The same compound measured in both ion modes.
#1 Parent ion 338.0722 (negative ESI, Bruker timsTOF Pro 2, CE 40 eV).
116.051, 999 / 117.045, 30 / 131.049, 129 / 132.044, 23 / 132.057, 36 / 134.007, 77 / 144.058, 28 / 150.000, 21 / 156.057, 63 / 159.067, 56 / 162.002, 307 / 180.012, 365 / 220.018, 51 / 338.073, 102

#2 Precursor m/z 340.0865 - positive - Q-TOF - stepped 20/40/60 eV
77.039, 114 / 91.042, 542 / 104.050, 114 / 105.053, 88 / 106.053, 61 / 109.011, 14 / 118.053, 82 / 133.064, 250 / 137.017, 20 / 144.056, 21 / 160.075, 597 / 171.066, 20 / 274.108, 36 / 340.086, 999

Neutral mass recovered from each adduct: 339.0795 from 338.0722 as [M-H]-, 339.0792 from 340.0865 as [M+H]+.
formula	C16H13N5O2S
fragments	from the [M+H]+ precursor, 104.050 C7H6N+; 77.039 C6H5+
smiles	c1c(C#N)ccc(C)c1S(=O)(=O)Nc1ncn(-c2ccccc2)n1
name	5-cyano-2-methyl-N-(1-phenyl-1H-1,2,4-triazol-3-yl)benzene-1-sulfonamide
